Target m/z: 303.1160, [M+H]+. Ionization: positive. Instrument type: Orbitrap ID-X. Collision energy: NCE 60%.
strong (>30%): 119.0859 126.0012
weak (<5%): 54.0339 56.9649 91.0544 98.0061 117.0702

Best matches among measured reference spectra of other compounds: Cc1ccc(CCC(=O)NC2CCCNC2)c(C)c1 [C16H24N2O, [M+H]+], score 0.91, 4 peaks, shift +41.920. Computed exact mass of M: 302.1089. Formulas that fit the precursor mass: C16H18N2O2S (-0.6 ppm), C15H20ClFO3 (+0.7 ppm), C11H19ClN6S (+2.3 ppm), C11H21F2O5P (-2.5 ppm), C9H15FN8OS (+4.5 ppm); 24 CHNOPSFCl formulas within 5 ppm. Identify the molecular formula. C16H18N2O2S. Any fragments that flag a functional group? 91.0544 = benzyl/tropylium. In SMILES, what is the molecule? CNC(=O)c1ccsc1NC(=O)Cc1ccc(C)cc1C.
